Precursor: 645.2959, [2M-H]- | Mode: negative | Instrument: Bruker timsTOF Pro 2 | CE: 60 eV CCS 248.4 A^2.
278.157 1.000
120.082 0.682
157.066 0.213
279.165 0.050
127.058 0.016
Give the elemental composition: C20H21NO3
Peak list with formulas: 278.157 C19H20NO-, 157.066 C11H9O-, 120.082 C8H10N-
Translate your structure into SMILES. CC(C(=O)O)c1cccc(NC(=O)CC2CCc3ccccc32)c1
